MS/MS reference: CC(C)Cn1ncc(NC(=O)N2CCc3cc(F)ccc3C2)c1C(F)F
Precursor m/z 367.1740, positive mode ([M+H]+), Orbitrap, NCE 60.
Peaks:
    55.054;56
    57.070;98
    70.065;50
    109.045;51
    115.054;308
    123.060;79
    133.045;152
    135.060;999
    137.046;318
    140.025;116
    148.056;45
    150.071;105
    158.036;48
    160.056;614
    178.066;783
    271.099;45
